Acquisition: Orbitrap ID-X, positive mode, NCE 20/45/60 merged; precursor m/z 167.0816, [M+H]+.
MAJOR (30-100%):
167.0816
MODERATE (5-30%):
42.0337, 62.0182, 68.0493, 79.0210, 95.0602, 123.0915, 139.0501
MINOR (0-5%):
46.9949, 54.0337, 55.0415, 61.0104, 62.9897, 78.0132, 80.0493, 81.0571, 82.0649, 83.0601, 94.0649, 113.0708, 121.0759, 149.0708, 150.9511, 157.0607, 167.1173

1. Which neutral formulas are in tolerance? C8H10N2O2 (+0.6 ppm)
2. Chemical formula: C8H10N2O2
3. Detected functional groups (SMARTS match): carboxylic acid, pyrazole
4. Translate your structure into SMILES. O=C(O)c1c2c(nn1C)CCC2
